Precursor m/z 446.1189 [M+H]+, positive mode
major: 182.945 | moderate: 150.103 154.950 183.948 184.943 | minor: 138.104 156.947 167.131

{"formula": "C20H24BrN5O2", "fragments": "182.945 C7H4BrO+, 154.950 C6H4Br+, 150.103 C8H12N3+", "groups": "amide; benzene ring; pyrrolidine; aryl bromide", "smiles": "O=C(NCc1nnc2n1CCCCC2)C1CCCN1C(=O)c1ccc(Br)cc1", "instrument": "Bruker timsTOF Pro 2", "collision_energy": "60 eV", "ccs": "201.7"}
